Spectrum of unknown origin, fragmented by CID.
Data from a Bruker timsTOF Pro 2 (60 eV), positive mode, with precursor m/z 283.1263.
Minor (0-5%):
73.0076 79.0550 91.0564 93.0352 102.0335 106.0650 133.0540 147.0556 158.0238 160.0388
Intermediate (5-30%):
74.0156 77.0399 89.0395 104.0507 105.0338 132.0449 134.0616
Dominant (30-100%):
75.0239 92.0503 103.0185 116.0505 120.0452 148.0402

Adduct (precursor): [M+H]+. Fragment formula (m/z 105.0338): C7H5O+. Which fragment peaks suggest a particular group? 105.0338 = benzoyl. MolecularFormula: C14H16F2N2O2. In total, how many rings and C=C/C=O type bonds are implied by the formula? 7. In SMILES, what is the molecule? CC1(CC(F)F)CN(C(=O)c2cccc(C(N)=O)c2)C1. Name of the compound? 3-[3-(2,2-difluoroethyl)-3-methylazetidine-1-carbonyl]benzamide.
